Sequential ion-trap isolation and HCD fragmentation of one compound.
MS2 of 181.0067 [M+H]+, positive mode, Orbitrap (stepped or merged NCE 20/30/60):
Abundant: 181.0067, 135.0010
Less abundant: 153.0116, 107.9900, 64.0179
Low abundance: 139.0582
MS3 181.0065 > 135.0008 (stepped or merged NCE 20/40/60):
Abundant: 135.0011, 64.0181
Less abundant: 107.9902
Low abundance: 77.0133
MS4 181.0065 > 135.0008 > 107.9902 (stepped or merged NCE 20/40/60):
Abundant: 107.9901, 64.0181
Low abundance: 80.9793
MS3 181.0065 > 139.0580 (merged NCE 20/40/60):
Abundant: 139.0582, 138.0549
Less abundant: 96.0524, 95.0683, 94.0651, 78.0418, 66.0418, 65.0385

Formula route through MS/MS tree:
C7H5N2O2S+ -(CH2O2)-> C6H3N2S+ -(CHN)-> C5H2NS+
Question: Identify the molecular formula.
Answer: C7H4N2O2S
Question: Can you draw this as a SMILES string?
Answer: O=C(O)c1ncnc2sccc12
